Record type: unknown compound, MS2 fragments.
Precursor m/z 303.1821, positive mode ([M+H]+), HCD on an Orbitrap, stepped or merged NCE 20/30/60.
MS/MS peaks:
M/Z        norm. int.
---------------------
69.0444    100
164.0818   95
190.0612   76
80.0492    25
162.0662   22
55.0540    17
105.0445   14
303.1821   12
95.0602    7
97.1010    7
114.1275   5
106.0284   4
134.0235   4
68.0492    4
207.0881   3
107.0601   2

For [M+H]+ the neutral molecule weighs 303.1821 - 1.0073 = 302.1748.
How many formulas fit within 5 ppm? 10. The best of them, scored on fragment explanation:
C9H22N10S -0.5 ppm, 68%
C16H22N4O2 +1.8 ppm, 100%
C13H23FN4O3 -2.0 ppm, 43%
C14H27N2O3P -3.7 ppm, 43%
C11H23ClN8 +4.6 ppm, 95%
Second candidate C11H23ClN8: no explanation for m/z 207.0881. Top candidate C16H22N4O2: C9H11N4O2+.
Scoring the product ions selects C16H22N4O2 (mass error +1.8 ppm, RDBE 8).
Interpreting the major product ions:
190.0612 C9H8N3O2+, loss of C7H15N
164.0818 C8H10N3O+, loss of C8H13NO
162.0662 C8H8N3O+, loss of C8H15NO
105.0445 C6H5N2+, loss of C10H18N2O2
80.0492 C5H6N+, loss of C11H17N3O2
69.0444 C3H5N2+, loss of C13H18N2O2
55.0540 C4H7+, loss of C12H16N4O2
Substructure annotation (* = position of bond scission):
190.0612 *C(=O)c1cccn1Cc1noc(C)n1
164.0818 *c1cccn1Cc1noc(C)n1
162.0662 *c1cccn1Cc1noc(C)n1
80.0492 *Cn1cccc1*
The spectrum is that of N-cycloheptyl-1-[(5-methyl-1,2,4-oxadiazol-3-yl)methyl]-1H-pyrrole-2-carboxamide, C16H22N4O2, SMILES Cc1nc(Cn2cccc2C(=O)NC2CCCCCC2)no1.
